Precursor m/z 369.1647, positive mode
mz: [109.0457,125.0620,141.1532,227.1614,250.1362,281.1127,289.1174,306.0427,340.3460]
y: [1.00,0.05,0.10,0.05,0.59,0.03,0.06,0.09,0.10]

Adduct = [M+H]+
Formula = C18H25FN2O3S
Diagnostic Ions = 109.0457 = fluorobenzyl
Groups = amide, sulfonamide, benzene ring, pyrrolidine, aryl fluoride
Smiles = CCCCS(=O)(=O)N1CCCC1C(=O)NC1CCc2cc(F)ccc21
Instrument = Bruker timsTOF Pro 2
Collision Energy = 60 eV
Ccs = 271.0
